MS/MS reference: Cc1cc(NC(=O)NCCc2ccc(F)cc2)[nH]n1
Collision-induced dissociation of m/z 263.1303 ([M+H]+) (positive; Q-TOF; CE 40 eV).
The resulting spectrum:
[[77.040, 12%]|[81.046, 6%]|[96.057, 6%]|[97.044, 2%]|[98.073, 28%]|[103.055, 86%]|[123.061, 100%]|[124.053, 56%]]
